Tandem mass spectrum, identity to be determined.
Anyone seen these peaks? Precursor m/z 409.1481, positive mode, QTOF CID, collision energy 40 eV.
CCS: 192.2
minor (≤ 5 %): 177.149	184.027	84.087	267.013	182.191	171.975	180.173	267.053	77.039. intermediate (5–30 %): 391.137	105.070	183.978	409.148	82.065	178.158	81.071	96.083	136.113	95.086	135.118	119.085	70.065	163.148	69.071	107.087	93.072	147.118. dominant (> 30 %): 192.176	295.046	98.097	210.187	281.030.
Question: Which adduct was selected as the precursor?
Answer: [M+H]+
Question: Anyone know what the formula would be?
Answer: C20H29BrN2O2
Question: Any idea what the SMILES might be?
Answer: CC1CCC(O)C(C2CCCCN2CC(=O)Nc2ccccc2Br)C1
